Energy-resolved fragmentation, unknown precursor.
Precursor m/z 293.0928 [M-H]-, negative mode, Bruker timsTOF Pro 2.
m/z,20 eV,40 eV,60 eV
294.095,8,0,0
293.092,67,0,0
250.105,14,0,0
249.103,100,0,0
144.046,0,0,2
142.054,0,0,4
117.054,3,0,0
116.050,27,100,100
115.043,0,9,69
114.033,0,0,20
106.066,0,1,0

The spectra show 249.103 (C16H13N2O-) as the strongest signal at low energy, with 116.050 (C8H6N-) taking its place at high energy.
Q: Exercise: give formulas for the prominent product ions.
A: 249.103 C16H13N2O-, 116.050 C8H6N-, 115.043 C8H5N-, 114.033 C8H4N-
Q: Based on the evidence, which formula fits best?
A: C17H14N2O3
Q: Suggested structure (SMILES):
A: Cc1ccc(C(=O)O)cc1NC(=O)c1ccc2cc[nH]c2c1
